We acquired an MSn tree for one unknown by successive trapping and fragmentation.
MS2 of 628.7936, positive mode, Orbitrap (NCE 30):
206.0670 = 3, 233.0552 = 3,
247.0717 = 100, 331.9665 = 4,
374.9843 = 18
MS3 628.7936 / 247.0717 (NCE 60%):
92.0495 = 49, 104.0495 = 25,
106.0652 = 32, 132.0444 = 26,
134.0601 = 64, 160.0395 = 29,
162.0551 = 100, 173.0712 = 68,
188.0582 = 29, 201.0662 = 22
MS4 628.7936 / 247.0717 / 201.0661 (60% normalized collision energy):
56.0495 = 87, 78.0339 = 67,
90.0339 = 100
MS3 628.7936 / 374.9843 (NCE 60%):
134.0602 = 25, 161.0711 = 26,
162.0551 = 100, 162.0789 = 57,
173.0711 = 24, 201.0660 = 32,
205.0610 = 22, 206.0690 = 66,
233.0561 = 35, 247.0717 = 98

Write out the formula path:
C12H12I3N2O4+, minus I2 gives C12H12IN2O4+
Precursor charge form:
[M+H]+
Best-fit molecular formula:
C12H11I3N2O4
Please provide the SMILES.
CC(=O)Nc1c(I)c(C(=O)O)c(I)c(N(C)C(C)=O)c1I
Identify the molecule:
Metrizoic acid
